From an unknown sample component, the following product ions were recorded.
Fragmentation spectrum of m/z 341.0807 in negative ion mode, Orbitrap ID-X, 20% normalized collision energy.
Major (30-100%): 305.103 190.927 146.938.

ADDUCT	[M+Cl]-
FORMULA	C17H14N4O2
SMILES	N(=Cc1ccncc1)NC(=O)c1c(-c2ccccc2)noc1C
NAME	5-methyl-3-phenyl-N'-(4-pyridinylmethylene)-4-isoxazolecarbohydrazide
